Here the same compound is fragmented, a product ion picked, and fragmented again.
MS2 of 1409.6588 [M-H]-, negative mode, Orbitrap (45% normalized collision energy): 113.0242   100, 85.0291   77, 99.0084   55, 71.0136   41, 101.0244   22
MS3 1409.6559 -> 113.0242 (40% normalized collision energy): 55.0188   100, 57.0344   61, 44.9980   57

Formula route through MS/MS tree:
C66H105O32- -(C61H100O29)-> C5H5O3-
Question: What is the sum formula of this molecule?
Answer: C66H106O32
Question: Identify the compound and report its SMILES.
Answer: CC1OC(OC2C(C)OC(OC3C(OC(=O)C45CCC(C)(C)CC4C4=CCC6C7(C)CCC(OC8OC(C(=O)O)C(O)C(O)C8OC8OC(CO)C(O)C(OC9OC(C)C(O)C(O)C9O)C8O)C(C)(CO)C7CCC6(C)C4(C)CC5)OC(CO)C(O)C3O)C(O)C2O)C(O)C(O)C1O
